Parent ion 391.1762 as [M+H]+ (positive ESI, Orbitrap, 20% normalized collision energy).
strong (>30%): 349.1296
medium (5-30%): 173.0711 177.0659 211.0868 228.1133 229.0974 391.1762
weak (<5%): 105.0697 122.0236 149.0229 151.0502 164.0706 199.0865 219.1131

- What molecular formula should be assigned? C22H22N4O3
- Tentative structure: CC(C)Oc1ccc(C(=O)N2CC(n3nc(-c4ccccc4)ccc3=O)C2)cn1
